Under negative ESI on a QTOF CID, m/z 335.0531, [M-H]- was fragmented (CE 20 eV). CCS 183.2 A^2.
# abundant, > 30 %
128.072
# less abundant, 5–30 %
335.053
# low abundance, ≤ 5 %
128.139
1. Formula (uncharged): C15H16N2O3S2
2. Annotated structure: O=C(O)C1CCCN(C(=O)Cc2csc(-c3cccs3)n2)C1
